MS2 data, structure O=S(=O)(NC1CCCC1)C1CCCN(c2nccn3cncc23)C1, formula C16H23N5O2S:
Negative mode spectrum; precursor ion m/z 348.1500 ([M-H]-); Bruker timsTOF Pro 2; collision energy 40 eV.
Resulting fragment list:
- 148.0442/100
- 63.9621/12
- 284.1873/8
- 64.9701/7
- 92.0257/3
- 202.0931/3
- 133.0511/3
Collision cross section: 184.5
